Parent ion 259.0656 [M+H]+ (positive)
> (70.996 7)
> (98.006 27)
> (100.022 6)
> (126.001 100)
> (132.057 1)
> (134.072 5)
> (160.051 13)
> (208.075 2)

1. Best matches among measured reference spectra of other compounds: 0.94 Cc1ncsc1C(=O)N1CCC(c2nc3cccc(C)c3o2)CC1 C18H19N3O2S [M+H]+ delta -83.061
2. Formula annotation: C12H10N4OS
3. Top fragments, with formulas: 160.051 C8H6N3O+, 134.072 C7H8N3+, 126.001 C5H4NOS+, 100.022 C4H6NS+, 98.006 C4H4NS+
4. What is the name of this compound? N-(1H-1,3-benzodiazol-2-yl)-4-methyl-1,3-thiazole-5-carboxamide
5. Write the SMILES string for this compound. Cc1ncsc1C(=O)Nc1nc2ccccc2[nH]1
6. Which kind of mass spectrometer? Bruker timsTOF Pro 2
7. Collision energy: 40 eV
8. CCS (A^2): 158.2
